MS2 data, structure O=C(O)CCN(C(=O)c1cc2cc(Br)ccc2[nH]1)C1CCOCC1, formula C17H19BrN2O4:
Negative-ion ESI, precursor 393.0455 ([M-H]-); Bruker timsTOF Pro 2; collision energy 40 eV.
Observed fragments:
(193.961,999) / (321.024,643) / (78.919,120)
Ion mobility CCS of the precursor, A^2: 186.3
